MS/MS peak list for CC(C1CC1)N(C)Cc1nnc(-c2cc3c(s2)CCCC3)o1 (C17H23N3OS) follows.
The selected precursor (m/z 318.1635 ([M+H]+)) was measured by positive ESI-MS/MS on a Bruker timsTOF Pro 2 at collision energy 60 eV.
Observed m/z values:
m/z 97.012 intensidad 2 C5H5S+
m/z 103.055 intensidad 2
m/z 112.113 intensidad 3 C7H14N+
m/z 135.015 intensidad 10
m/z 137.042 intensidad 5 C8H9S+
m/z 138.001 intensidad 4
m/z 164.053 intensidad 4
m/z 165.038 intensidad 100
m/z 180.048 intensidad 2
m/z 207.060 intensidad 6 C10H11N2OS+
